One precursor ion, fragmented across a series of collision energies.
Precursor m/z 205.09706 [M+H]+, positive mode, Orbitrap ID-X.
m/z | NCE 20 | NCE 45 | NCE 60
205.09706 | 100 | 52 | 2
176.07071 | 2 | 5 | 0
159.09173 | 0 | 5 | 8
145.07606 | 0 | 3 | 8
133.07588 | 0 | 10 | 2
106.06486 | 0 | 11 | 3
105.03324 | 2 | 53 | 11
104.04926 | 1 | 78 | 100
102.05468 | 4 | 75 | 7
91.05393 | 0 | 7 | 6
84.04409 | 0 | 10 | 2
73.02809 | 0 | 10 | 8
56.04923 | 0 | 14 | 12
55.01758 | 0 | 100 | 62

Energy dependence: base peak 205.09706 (C11H13N2O2+) at low CE -> 104.04926 (C7H6N+) at high CE.
- Peak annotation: 106.06486 C7H8N+; 104.04926 C7H6N+; 102.05468 C4H8NO2+; 73.02809 C3H5O2+; 56.04923 C3H6N+; 55.01758 C3H3O+
- Top-ranked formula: C11H12N2O2
- Structure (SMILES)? O=C(O)C1CN=C(c2ccccc2)NC1
